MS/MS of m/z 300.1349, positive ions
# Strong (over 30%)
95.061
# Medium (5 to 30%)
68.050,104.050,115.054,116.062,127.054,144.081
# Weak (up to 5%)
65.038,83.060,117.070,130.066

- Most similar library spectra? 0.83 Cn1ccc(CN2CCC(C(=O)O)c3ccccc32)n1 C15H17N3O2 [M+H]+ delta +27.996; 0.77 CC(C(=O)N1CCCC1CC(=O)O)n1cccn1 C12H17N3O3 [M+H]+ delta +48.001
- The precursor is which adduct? [M+H]+
- Molecule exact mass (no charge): 299.1270
- Possible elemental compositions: C10H23Cl2N5O (-1.1 ppm), C8H19ClFN7O2 (+1.2 ppm), C16H17N3O3 (+2.1 ppm), C8H21N5O5S (+4.3 ppm), C11H15F2N7O (-10.0 ppm); 31 CHNOPSFCl formulas within 10 ppm
- Which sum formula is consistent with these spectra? C16H17N3O3
- Exercise: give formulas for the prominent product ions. 144.081 C10H10N+, 115.054 C9H7+, 95.061 C5H7N2+
- Candidate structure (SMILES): Cc1cnn(CC(=O)Nc2ccc(C3CC3C(=O)O)cc2)c1
- Which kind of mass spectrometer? Bruker timsTOF Pro 2
- CE: 60 eV
- CCS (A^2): 179.8
